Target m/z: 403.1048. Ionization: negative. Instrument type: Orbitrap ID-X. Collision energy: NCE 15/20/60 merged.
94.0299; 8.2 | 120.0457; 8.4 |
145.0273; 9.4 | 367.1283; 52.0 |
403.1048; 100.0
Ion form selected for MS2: [M+Cl]-
Which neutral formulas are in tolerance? C18H19F3N2O3 (+1.7 ppm), C16H21F5N2S (+2.3 ppm), C12H24N4O7S (-3.2 ppm); 51 CHNOPSFCl formulas within 5 ppm
Composition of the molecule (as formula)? C18H19F3N2O3
Key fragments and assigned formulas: 367.1283 C18H18F3N2O3-; 145.0273 C7H4F3-; 120.0457 C7H6NO-; 94.0299 C5H4NO-
Neutral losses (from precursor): ClH (hydrogen chloride) to 367.1283
Elucidated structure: COCCn1cc(C(=O)NC(C)c2cccc(C(F)(F)F)c2)ccc1=O
